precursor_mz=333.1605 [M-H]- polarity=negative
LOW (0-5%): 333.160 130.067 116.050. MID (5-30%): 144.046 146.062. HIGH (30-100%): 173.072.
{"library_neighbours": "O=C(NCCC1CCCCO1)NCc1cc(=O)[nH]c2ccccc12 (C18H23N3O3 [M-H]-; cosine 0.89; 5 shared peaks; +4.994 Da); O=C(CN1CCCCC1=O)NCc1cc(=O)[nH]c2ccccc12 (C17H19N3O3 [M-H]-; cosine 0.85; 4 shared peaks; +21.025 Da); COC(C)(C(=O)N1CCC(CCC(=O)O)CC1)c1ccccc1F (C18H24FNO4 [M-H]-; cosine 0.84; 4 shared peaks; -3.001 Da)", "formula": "C21H22N2O2", "smiles": "CCc1ccc(CCC(=O)NCc2cc(=O)[nH]c3ccccc23)cc1", "name": "3-(4-ethylphenyl)-N-[(2-oxo-1,2-dihydroquinolin-4-yl)methyl]propanamide", "instrument": "Bruker timsTOF Pro 2", "collision_energy": "40 eV", "ccs": "190.5"}
